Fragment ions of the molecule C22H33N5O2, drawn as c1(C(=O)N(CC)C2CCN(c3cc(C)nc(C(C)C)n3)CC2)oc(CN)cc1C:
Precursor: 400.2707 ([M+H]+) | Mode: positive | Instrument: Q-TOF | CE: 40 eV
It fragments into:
400.270 -- 2 "C22H34N5O2+", 218.166 -- 35 "C13H20N3+", 216.150 -- 100 "C13H18N3+", 190.134 -- 5 "C11H16N3+", 164.119 -- 43 "C9H14N3+", 138.055 -- 8 "C7H8NO2+", 135.092 -- 2 "C8H11N2+", 95.049 -- 2 "C6H7O+"
Collision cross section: 207.0
